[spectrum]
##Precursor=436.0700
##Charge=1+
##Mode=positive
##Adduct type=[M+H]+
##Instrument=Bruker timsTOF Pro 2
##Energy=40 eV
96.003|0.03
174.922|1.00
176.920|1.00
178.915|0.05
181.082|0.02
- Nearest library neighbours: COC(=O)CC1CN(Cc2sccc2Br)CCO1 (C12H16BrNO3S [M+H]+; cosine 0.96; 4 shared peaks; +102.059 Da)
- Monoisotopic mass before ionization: 435.0616
- Which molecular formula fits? C19H22BrN3O2S
- Please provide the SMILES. O=C(Cc1ccccc1)NCC(=O)N1CCN(Cc2ccc(Br)s2)CC1
